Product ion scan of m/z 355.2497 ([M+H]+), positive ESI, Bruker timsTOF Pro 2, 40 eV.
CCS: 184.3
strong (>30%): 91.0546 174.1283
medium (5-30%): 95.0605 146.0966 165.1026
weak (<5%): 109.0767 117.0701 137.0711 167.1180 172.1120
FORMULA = C21H30N4O
NAME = 1-benzyl-N-[(2R,3S)-2-(1-methyl-1H-pyrazol-4-yl)oxan-3-yl]piperidin-4-amine
SMILES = C1CCOC(c2cnn(C)c2)C1NC1CCN(Cc2ccccc2)CC1
